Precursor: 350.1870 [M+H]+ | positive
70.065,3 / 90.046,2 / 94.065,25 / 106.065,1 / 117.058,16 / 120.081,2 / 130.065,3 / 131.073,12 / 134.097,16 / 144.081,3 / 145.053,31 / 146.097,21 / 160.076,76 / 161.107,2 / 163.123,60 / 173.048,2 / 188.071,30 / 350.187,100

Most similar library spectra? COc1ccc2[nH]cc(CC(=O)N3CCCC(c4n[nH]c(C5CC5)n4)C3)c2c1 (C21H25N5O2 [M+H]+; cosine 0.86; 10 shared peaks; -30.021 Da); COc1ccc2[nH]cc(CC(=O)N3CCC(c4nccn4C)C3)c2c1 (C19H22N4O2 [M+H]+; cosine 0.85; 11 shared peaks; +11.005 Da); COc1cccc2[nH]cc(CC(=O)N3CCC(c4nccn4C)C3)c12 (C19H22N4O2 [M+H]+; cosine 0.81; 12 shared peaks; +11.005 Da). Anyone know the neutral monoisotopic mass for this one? 349.1790. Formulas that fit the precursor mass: C21H23N3O2 (+2.0 ppm), C18H27ClF3N (+3.8 ppm), C13H27N5O4S (+3.9 ppm), C16H24ClN7 (+4.4 ppm); 39 CHNOPSFCl formulas within 10 ppm. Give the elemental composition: C21H23N3O2. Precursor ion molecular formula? C21H24N3O2+. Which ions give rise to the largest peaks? 163.123 C10H15N2+; 160.076 C10H10NO+; 145.053 C9H7NO+. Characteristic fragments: 130.065 = indolylmethyl (quinolinium); 70.065 = pyrrolinium (proline/pyrrolidine immonium). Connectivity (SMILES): COc1ccc2[nH]cc(CC(=O)N3CCCC3c3cccc(C)n3)c2c1. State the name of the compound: 2-(5-methoxy-1H-indol-3-yl)-1-[2-(6-methylpyridin-2-yl)pyrrolidin-1-yl]ethan-1-one. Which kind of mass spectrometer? Bruker timsTOF Pro 2. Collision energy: 20/40/60 eV combined. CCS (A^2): 176.3.
